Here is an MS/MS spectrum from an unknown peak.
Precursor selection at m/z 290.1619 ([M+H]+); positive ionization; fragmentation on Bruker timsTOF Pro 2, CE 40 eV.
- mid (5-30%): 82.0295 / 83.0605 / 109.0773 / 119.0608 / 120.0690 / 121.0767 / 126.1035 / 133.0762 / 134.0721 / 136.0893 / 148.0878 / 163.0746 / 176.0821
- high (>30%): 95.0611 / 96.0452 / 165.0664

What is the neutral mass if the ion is [M+H]+? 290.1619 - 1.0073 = 289.1546 Da.
Even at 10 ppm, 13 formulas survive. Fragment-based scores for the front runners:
C11H20FN5O3 -1.4 ppm, 71%
C14H19N5O2 +2.6 ppm, 100%
C12H24N3O3P -3.1 ppm, 71%
C11H23N5O2S -9.1 ppm, 71%
Most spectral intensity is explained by C14H19N5O2; it sits at +2.6 ppm with RDBE 8.
Reading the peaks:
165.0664 C8H9N2O2+, loss of C6H11N3
134.0721 C7H8N3+, loss of C7H12N2O2
126.1035 C6H12N3+, loss of C8H8N2O2
121.0767 C7H9N2+, loss of C7H11N3O2
120.0690 C7H8N2+, loss of C7H12N3O2
119.0608 C7H7N2+, loss of C7H13N3O2
96.0452 C5H6NO+, loss of C9H14N4O
95.0611 C5H7N2+, loss of C9H13N3O2
83.0605 C4H7N2+, loss of C10H13N3O2
Substructures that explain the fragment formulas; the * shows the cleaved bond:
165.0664 *C(=O)CC(*)NCc1cc(C)no1
126.1035 *C(c1ccnn1C)N(*)C
96.0452 *Cc1cc(C)no1
95.0611 *C(*)c1ccnn1C
It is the C14H19N5O2 compound drawn as Cc1cc(CNC2CC(=O)N(C)C2c2ccnn2C)on1.
